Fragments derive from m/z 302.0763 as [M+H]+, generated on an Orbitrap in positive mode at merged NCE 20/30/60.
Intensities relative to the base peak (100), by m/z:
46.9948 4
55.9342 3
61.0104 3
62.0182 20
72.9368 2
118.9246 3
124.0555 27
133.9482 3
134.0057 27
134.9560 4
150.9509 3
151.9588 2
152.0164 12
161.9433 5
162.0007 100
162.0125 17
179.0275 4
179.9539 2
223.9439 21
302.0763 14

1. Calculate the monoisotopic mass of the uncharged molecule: 301.0685
2. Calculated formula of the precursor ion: C15H13FN3OS+
3. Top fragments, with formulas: 179.0275 C8H7N2OS+, 162.0007 C8H4NOS+, 134.0057 C7H4NS+, 124.0555 C7H7FN+
4. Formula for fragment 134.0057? C7H4NS+
5. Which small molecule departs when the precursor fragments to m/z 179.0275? C7H6FN
6. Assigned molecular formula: C15H12FN3OS
7. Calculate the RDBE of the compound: 11
8. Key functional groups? amide; benzene ring; pyridine; thiazole; aryl fluoride
9. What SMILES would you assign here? c12cc(C(=O)NC(C)c3ncccc3F)ccc1ncs2
